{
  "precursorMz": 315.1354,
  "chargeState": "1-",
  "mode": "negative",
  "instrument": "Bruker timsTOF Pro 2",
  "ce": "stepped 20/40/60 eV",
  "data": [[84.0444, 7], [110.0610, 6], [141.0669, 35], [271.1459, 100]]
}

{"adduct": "[M-H]-", "formula": "C17H20N2O4", "smiles": "CNC(=O)C1(C(=O)N2CCC(C(=O)O)(c3ccccc3)C2)CC1"}
